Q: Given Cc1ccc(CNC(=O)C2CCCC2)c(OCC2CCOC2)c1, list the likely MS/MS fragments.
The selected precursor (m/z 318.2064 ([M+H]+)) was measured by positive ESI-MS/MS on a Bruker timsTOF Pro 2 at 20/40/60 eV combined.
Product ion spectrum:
#mz, height, Ion
83.049, 31, C5H7O+
91.055, 18, C7H7+
105.071, 22, C8H9+
133.102, 12, C10H13+
135.081, 100, C9H11O+
146.073, 10, C10H10O+
159.081, 22, C11H11O+
159.117, 10, C12H15+
161.097, 51, C11H13O+
172.089, 28, C12H12O+
187.112, 88, C13H15O+
205.123, 56, C13H17O2+
